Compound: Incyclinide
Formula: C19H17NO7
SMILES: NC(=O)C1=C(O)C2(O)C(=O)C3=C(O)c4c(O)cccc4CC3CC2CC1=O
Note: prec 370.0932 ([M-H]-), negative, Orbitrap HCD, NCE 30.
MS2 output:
m/z: 86.0246 142.0145 182.0455 187.0395 257.0811 265.0864 281.0810 283.0604 283.0959 285.0759 309.0757 324.0869 327.0862 342.0968 353.0655 370.0914
intensity: 6 3 9 2 100 2 3 28 3 26 8 3 18 3 3 2
assignment: [C3H4NO2-] [C5H4NO4-] [C8H8NO4-] [C11H7O3-] [C15H13O4-] [C17H13O3-] [C17H13O4-] [C16H11O5-] [C17H15O4-] [C16H13O5-] [C18H13O5-] [C18H14NO5-] [C18H15O6-] [C18H16NO6-] [C19H13O7-] [C19H16NO7-]
